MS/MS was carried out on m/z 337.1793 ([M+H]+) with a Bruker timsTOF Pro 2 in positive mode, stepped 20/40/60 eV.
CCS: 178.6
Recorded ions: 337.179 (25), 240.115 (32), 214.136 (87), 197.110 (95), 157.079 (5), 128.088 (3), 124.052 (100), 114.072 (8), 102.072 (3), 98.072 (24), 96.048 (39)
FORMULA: C15H21FN6O2
SMILES: Cc1cc(CN2CC(F)CC2CNC(=O)Nc2ccn(C)n2)on1
